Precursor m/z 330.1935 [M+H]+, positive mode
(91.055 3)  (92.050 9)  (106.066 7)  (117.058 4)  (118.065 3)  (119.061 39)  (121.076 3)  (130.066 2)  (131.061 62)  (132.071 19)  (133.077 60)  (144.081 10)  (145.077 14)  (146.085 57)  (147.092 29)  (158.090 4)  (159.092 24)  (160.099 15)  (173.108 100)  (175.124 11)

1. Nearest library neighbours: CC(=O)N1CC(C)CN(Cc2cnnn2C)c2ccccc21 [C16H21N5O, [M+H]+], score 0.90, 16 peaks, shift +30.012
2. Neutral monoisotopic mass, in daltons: 329.1852
3. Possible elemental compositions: C14H24FN5O3 (-0.3 ppm), C17H23N5O2 (+3.2 ppm), C17H31NOS2 (+4.6 ppm); 25 CHNOPSFCl formulas within 10 ppm
4. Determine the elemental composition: C17H23N5O2
5. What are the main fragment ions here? 173.108 C11H13N2+; 146.085 C9H10N2+; 133.077 C8H9N2+; 131.061 C8H7N2+; 119.061 C7H7N2+
6. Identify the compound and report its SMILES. CC(=O)N1CC(C)CN(Cc2nc(N(C)C)no2)c2ccccc21
7. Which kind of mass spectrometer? Bruker timsTOF Pro 2
8. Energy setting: 60 eV
9. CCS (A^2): 171.9
